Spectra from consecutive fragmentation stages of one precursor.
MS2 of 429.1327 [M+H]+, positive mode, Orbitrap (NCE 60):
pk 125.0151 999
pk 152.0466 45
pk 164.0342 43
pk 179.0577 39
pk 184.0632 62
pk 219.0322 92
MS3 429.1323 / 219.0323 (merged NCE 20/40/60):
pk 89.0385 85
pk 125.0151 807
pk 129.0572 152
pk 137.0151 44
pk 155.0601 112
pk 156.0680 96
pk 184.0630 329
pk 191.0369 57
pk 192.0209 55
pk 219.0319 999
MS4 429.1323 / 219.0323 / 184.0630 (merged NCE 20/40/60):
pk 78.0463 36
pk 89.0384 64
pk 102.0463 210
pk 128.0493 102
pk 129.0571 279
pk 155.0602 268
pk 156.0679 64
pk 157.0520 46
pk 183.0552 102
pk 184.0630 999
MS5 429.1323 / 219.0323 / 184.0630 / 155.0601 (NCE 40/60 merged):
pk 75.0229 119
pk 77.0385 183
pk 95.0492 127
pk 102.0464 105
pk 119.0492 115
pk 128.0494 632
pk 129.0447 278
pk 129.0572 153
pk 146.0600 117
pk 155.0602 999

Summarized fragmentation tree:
C21H22ClN4O4+, minus C10H14N2O3 gives C11H8ClN2O+, minus Cl gives C11H8N2O+, minus CHO gives C10H7N2+
Q: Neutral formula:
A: C21H21ClN4O4
Q: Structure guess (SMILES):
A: c1cn(Cc2ccc(Cl)cc2)nc1C(=O)NN=Cc1ccc(OC)c(OC)c1OC
